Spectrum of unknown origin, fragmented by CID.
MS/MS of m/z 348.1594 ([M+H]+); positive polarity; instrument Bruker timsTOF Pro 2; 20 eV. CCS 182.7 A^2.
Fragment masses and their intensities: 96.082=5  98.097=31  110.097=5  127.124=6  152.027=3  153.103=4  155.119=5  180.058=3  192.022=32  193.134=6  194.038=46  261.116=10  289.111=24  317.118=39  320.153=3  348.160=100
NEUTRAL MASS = 347.1513
FRAGMENTS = 317.118 C16H18ClN4O+, 127.124 C7H15N2+, 98.097 C6H12N+
FORMULA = C17H22ClN5O
NAME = ({1-[1-(2-chlorophenyl)-5-methyl-1H-1,2,3-triazole-4-carbonyl]piperidin-4-yl}methyl)(methyl)amine
SMILES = CNCC1CCN(C(=O)c2nnn(-c3ccccc3Cl)c2C)CC1
